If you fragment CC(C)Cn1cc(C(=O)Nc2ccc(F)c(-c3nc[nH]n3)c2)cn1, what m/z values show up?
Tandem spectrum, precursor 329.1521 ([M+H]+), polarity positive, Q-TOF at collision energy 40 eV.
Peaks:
# intense (above 30% of base peak)
273.0905, 179.0732, 151.0870, 95.0241
# moderate (5-30%)
255.0795, 205.0525
# faint (below 5%)
229.0534, 177.0577, 162.0468, 132.0559
